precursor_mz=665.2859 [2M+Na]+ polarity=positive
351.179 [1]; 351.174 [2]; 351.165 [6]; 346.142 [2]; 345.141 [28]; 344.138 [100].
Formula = C19H19N3O2
Instrument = Bruker timsTOF Pro 2
Collision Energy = 20 eV
Ccs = 261.6
